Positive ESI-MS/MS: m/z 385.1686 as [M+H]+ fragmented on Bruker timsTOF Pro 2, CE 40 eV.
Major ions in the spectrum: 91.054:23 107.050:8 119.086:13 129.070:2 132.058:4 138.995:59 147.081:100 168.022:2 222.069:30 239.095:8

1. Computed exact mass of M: 384.1605
2. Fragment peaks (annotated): 239.095 C12H16ClN2O+; 222.069 C12H13ClNO+; 147.081 C10H11O+; 138.995 C7H4ClO+; 119.086 C9H11+; 107.050 C7H7O+; 91.054 C7H7+
3. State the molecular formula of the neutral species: C22H25ClN2O2
4. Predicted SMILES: C1CCC(NC2CCN(C(=O)c3ccccc3Cl)CC2)c2ccccc2O1
5. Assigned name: 1-(2-chlorobenzoyl)-N-(2,3,4,5-tetrahydro-1-benzoxepin-5-yl)piperidin-4-amine
